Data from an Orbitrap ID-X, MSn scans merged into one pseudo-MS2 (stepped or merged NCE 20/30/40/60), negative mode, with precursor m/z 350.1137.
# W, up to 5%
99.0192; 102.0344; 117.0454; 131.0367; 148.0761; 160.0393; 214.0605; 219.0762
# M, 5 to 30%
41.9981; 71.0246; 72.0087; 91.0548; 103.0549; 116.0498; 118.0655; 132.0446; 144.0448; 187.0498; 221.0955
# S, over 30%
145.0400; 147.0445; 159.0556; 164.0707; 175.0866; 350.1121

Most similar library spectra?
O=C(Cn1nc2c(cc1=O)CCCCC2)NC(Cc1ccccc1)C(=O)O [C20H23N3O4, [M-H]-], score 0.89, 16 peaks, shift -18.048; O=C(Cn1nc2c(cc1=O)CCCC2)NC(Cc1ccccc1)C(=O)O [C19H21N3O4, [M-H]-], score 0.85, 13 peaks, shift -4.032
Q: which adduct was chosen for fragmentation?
[M-H]-
Formula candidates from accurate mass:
C20H18FN3S (+1.2 ppm), C19H17N3O4 (-2.6 ppm), C12H17N9O2S (-4.6 ppm); 37 CHNOPSFCl formulas within 5 ppm
Proposed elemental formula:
C19H17N3O4
Which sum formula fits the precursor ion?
C19H16N3O4-
Deduced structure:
O=C(Cn1ncc2ccccc2c1=O)NC(Cc1ccccc1)C(=O)O
